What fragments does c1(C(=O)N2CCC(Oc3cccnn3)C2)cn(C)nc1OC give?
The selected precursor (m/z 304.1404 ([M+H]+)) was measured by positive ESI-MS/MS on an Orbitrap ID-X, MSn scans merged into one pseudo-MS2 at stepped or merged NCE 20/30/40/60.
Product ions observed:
30-100% at m/z 139.0500.
5-30% at m/z 304.1408,208.1081,149.0708,124.0265,82.0286,71.0601,55.0178,53.0021,44.0494.
0-5% at m/z 113.0707,42.0338.
